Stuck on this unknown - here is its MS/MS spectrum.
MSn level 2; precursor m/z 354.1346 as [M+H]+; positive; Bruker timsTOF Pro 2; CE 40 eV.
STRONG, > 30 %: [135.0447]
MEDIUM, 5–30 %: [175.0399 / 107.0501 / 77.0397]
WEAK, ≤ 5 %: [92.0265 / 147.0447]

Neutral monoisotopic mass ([M+H]+): 354.1346 - 1.0073 = 353.1273 Da
We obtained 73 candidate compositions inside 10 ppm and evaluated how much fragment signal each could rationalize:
C17H20FNO6 -0.4 ppm, 100%
C13H19N7O3S +0.9 ppm, 100%
C20H19NO5 +2.8 ppm, 100%
Coverage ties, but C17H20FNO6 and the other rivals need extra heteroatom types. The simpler C20H19NO5 is right (+2.8 ppm; RDBE 12).
Reading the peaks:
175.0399 C10H7O3+, loss of C10H13NO2
135.0447 C8H7O2+, loss of C12H13NO3; methylenedioxybenzyl or methoxybenzoyl
107.0501 C7H7O+, loss of C13H13NO4
77.0397 C6H5+, loss of C14H15NO5; phenyl
Proposed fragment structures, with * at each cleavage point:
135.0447 *C(=O)c1ccc(OC)cc1
107.0501 *c1ccc(OC)cc1
77.0397 *c1ccc(*)cc1
These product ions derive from CCOC(=O)c1oc2ccccc2c1CNC(=O)c1ccc(OC)cc1, molecular formula C20H19NO5.
Heads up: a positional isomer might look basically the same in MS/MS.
